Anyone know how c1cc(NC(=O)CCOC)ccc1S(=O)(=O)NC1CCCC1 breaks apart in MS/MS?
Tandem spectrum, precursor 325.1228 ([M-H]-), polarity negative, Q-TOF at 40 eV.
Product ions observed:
118.0302 : 5.5 C7H4NO- / 134.0252 : 3.4 / 145.0536 : 6.3 C9H7NO- / 177.0795 : 100.0 C10H11NO2- / 193.0730 : 4.5 / 251.0857 : 6.0 C12H15N2O2S- / 293.0956 : 4.9 C14H17N2O3S- / 325.1219 : 9.6 C15H21N2O4S-
